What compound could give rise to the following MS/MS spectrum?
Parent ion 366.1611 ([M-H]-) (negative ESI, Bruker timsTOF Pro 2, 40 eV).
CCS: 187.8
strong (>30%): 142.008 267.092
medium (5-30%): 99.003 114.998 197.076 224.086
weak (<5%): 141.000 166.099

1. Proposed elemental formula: C16H25N5O3S
2. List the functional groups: amide, urea, piperidine, thiazole
3. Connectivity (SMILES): CC(C)CNC(=O)N1CCCC(CC(=O)Nc2ncc(C(N)=O)s2)C1
